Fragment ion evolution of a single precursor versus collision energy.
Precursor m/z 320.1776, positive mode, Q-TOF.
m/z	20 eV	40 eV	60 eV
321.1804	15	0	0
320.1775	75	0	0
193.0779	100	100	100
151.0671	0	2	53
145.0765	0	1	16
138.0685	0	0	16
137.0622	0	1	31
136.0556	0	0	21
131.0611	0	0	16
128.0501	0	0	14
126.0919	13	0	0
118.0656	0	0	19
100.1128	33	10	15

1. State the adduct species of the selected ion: [M+H]+
2. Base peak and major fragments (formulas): 193.0779 C10H10FN2O+, 151.0671 C8H8FN2+, 145.0765 C9H9N2+, 136.0556 C8H7FN+, 126.0919 C7H12NO+, 118.0656 C8H8N+, 100.1128 C6H14N+
3. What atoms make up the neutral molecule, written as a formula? C17H22FN3O2
4. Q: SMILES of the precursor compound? O=C1CCc2cc(NCC(=O)N3CCCCCC3)c(F)cc2N1
5. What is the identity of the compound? 6-{[2-(azepan-1-yl)-2-oxoethyl]amino}-7-fluoro-1,2,3,4-tetrahydroquinolin-2-one
